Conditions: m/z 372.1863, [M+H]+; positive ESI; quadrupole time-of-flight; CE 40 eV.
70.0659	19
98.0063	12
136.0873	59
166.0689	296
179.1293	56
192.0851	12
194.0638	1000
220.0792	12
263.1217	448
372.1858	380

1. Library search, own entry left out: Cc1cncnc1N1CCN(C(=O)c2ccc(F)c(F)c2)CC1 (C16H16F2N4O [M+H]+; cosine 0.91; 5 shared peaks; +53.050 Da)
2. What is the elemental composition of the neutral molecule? C19H25N5OS
3. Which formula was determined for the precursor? C19H26N5OS+
4. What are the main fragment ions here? 263.1217 C14H19N2OS+, 194.0638 C10H12NOS+, 166.0689 C9H12NS+
5. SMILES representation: Cc1nccc(N2CCN(C(=O)c3sc(C4CCCC4)nc3C)CC2)n1
